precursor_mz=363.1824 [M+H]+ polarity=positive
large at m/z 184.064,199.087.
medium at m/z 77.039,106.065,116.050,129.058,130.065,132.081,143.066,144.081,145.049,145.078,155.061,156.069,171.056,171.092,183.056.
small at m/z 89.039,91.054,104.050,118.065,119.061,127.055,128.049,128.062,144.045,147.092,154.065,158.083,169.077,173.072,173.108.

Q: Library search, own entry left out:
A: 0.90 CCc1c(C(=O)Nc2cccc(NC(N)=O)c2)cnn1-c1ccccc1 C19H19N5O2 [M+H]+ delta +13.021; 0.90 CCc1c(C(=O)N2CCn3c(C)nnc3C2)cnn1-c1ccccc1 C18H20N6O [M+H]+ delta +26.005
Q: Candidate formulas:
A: C17H31Cl2F3 (-1.0 ppm), C21H22N4O2 (+2.3 ppm), C16H22F4N4O (+5.9 ppm), C19H32Cl2O2 (-7.8 ppm), C13H29ClF2N4OS (+9.0 ppm); 66 CHNOPSFCl formulas within 10 ppm
Q: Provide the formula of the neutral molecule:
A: C21H22N4O2
Q: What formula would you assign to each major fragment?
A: 199.087 C12H11N2O+; 184.064 C11H8N2O+; 156.069 C10H8N2+
Q: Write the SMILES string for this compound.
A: CCc1c(C(=O)Nc2ccc(CC(=O)NC)cc2)cnn1-c1ccccc1
Q: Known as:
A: 5-ethyl-N-{4-[(methylcarbamoyl)methyl]phenyl}-1-phenyl-1H-pyrazole-4-carboxamide
Q: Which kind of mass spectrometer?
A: Bruker timsTOF Pro 2
Q: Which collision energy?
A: 60 eV
Q: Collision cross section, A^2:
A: 185.2
